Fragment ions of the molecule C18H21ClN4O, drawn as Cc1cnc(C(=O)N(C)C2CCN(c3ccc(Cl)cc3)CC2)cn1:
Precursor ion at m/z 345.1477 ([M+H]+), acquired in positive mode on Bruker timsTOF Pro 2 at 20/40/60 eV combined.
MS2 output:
110.9998 3
138.0106 9
140.0264 9
166.0423 9
194.0738 100
345.1486 11
